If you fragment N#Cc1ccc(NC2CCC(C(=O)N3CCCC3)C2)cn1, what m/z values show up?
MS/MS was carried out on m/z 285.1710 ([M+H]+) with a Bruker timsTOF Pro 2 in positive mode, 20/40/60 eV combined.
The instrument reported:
{285.1717, 100} [C16H21N4O+]
{166.1234, 52} [C10H16NO+]
{98.0606, 46} [C5H8NO+]
{214.0985, 25} [C12H12N3O+]
{186.1032, 21} [C11H12N3+]
{72.0818, 17} [C4H10N+]
{120.0563, 10} [C6H6N3+]
{144.0564, 7} [C8H6N3+]
{103.0295, 7} [C6H3N2+]
{146.0353, 5}
{130.0403, 4} [C7H4N3+]
{132.0563, 4} [C7H6N3+]
{157.0641, 3}
{93.0454, 2} [C5H5N2+]
{158.0717, 2} [C9H8N3+]
Collision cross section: 174.7
